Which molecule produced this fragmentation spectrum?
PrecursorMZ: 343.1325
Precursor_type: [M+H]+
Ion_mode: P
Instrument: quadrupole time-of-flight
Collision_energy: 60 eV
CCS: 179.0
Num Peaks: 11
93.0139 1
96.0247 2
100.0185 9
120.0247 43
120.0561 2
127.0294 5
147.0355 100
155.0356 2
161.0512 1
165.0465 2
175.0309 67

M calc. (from [M+H]+): 343.1325 - 1.0073 = 342.1252 Da
Considering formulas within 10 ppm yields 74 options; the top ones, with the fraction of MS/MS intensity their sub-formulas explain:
C13H16F2N6O3 +0.1 ppm, 99%
C15H22N2O5S +0.8 ppm, 97%
C14H20FN4O3P -1.4 ppm, 99%
C15H20ClFN4O2 -1.9 ppm, 97%
C16H15FN6O2 +3.4 ppm, 100%
Fragment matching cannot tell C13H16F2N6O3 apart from C16H15FN6O2; the correct formula is C16H15FN6O2 (+3.4 ppm, RDBE 12).
Taking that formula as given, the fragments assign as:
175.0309 C9H4FN2O+, loss of C7H12N4O
147.0355 C8H4FN2+, loss of C8H12N4O2
127.0294 C8H3N2+, loss of C8H13FN4O2
Record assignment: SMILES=C1(c2ncn[nH]2)CC(OC)CN1C(=O)c1cc2nccnc2cc1F; formula=C16H15FN6O2
